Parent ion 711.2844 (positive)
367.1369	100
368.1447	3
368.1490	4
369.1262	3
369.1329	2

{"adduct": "[2M+Na]+", "neutral_mass": "344.1471", "formula": "C18H21FN4S", "instrument": "Bruker timsTOF Pro 2", "collision_energy": "20 eV", "ccs": "261.0"}
